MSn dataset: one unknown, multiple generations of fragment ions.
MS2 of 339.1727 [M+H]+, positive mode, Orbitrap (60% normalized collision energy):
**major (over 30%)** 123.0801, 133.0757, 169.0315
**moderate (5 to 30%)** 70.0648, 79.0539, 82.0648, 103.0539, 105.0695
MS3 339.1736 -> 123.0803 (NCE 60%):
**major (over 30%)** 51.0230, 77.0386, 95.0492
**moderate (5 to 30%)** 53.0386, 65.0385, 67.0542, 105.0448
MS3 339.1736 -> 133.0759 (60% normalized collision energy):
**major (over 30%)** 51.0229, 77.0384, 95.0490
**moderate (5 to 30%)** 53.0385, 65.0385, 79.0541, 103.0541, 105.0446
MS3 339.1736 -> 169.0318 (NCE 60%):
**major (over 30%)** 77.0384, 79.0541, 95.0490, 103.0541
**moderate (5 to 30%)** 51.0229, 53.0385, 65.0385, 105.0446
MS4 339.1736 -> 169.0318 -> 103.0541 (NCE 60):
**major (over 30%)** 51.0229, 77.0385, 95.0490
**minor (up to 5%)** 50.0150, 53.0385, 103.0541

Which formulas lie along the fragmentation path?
C17H27N2O3S+ -(C9H16N2O2S)-> C8H11O+
C17H27N2O3S+ -(C9H18N2O)-> C8H9O2S+ -(H2O2S)-> C8H7+
FORMULA: C17H26N2O3S
SMILES: CCc1ccc(S(=O)(=O)N2CCC(N3CCC(O)C3)CC2)cc1
